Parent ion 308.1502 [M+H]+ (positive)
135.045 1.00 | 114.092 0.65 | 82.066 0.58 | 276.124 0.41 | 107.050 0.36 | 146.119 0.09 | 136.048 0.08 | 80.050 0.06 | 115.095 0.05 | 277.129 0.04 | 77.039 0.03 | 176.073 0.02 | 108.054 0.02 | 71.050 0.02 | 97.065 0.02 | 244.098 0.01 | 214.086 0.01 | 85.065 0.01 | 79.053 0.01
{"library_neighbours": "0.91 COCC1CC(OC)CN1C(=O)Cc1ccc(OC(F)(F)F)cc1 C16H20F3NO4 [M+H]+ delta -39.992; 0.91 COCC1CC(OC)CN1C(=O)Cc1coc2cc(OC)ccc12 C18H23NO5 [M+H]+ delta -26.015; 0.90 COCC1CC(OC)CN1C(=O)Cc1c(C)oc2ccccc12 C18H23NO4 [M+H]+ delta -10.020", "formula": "C16H21NO5", "smiles": "COCC1CC(OC)CN1C(=O)Cc1ccc(C(=O)O)cc1", "instrument": "Bruker timsTOF Pro 2", "collision_energy": "40 eV"}
